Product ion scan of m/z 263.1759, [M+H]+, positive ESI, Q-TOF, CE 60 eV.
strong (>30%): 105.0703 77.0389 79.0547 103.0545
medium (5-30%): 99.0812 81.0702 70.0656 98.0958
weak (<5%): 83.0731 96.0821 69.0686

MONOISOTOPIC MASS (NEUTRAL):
262.1681
Composition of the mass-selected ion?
C15H23N2O2+
Main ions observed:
105.0703 C8H9+, 103.0545 C8H7+, 99.0812 C6H11O+, 79.0547 C6H7+, 77.0389 C6H5+
Give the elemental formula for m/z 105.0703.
C8H9+
Which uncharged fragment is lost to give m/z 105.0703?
C7H14N2O2
Peaks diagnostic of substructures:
77.0389 = phenyl
Identify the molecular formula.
C15H22N2O2
Total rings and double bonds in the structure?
6
Key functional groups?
urea, benzene ring
Molecular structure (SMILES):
Cc1ccc(CNC(=O)NC(C)C2CCCO2)cc1
